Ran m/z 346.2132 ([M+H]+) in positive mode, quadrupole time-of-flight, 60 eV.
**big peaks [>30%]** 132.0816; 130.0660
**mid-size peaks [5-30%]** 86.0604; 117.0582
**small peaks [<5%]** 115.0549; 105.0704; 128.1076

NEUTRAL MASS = 345.2052
CANDIDATE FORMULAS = C19H27N3O3 (+2.0 ppm), C14H28ClN7O (+4.5 ppm), C17H24FN7 (-5.2 ppm); 27 CHNOPSFCl formulas within 10 ppm
FORMULA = C19H27N3O3
FRAGMENTS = 132.0816 C9H10N+, 130.0660 C9H8N+, 117.0582 C8H7N+, 115.0549 C9H7+, 86.0604 C4H8NO+
SMILES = CC(=O)N1Cc2ccccc2CC1C(=O)NCC(C)N1CCOCC1
